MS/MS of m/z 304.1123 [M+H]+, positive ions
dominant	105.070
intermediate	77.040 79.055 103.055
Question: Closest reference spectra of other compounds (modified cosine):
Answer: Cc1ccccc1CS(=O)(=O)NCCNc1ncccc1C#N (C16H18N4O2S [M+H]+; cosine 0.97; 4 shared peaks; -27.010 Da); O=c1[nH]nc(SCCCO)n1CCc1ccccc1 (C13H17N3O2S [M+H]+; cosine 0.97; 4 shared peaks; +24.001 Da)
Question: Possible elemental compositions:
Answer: C11H20ClF2NO4 (+0.4 ppm), C15H17N3O2S (+2.9 ppm), C14H19ClFNO3 (+4.2 ppm), C9H20Cl2FN5O (+7.0 ppm); 44 CHNOPSFCl formulas within 10 ppm
Question: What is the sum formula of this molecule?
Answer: C15H17N3O2S
Question: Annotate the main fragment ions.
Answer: 105.070 C8H9+; 79.055 C6H7+; 77.040 C6H5+
Question: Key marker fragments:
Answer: 77.040 = phenyl
Question: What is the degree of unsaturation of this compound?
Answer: 9
Question: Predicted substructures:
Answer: lactam, thioether, benzene ring
Question: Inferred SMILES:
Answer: Cc1ccc(CSc2nnc(CN3CCCC3=O)o2)cc1
Question: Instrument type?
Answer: Bruker timsTOF Pro 2
Question: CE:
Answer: 60 eV
Question: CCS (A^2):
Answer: 173.5
